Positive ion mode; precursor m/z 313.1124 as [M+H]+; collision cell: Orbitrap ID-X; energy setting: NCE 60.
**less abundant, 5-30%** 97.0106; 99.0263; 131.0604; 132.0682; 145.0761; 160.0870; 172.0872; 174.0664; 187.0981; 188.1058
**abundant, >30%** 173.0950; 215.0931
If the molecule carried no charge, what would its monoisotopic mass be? 312.1045
Proposed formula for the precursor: C16H17N4OS+
Peak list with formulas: 215.0931 C11H11N4O+; 187.0981 C10H11N4+; 172.0872 C10H10N3+; 160.0870 C9H10N3+; 132.0682 C8H8N2+; 131.0604 C8H7N2+; 99.0263 C5H7S+; 97.0106 C5H5S+
Give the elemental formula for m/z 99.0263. C5H7S+
Elemental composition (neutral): C16H16N4OS
Q: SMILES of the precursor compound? Cn1cc(-c2cc(CNC(=O)Cc3cccs3)ccn2)cn1
